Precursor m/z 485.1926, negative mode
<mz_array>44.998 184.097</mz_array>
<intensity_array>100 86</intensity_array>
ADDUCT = [M+HCOO]-
FORMULA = C24H28N2O6
FRAGMENTS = 184.097 C9H14NO3-; 44.998 CHO2-
SMILES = COCCCNC(=O)C1CCC(=O)N(c2ccc3c(c2)OCO3)C1c1ccc(OC)cc1
NAME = 1-(2H-1,3-BENZODIOXOL-5-YL)-2-(4-METHOXYPHENYL)-N-(3-METHOXYPROPYL)-6-OXOPIPERIDINE-3-CARBOXAMIDE
INSTRUMENT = Orbitrap ID-X
COLLISION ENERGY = 15% (normalized)
